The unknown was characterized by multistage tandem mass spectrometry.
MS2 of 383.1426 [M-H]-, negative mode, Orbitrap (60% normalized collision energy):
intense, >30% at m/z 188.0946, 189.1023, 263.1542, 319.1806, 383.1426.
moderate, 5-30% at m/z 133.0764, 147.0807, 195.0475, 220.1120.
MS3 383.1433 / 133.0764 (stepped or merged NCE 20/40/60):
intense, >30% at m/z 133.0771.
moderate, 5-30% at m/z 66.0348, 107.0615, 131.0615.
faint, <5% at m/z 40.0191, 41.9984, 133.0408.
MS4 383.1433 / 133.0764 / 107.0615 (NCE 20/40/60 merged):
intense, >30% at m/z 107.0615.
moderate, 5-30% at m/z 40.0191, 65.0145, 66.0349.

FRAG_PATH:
C21H23N2O3S-, minus C13H14O3S gives C8H9N2-, minus C2H2 gives C6H7N2-
1. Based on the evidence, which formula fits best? C21H24N2O3S
2. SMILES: O=C1CCCCN1c1cccc(NS(=O)(=O)c2ccc3c(c2)CCCC3)c1
